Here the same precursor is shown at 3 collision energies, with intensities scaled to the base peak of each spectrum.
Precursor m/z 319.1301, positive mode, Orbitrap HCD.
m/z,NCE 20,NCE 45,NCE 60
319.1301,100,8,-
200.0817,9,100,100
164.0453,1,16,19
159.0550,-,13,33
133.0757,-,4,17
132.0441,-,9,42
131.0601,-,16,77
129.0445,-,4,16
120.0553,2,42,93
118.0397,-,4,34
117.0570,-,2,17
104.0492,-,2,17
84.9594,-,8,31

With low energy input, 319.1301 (C17H15N6O+) is the prominent product ion; with high energy input, 200.0817 (C11H10N3O+) is.
Question: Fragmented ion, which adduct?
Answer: [M+H]+
Question: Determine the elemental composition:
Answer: C17H14N6O
Question: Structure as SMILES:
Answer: Cc1cc(NC(=O)c2ccc3nccn3n2)n(-c2ccccc2)n1
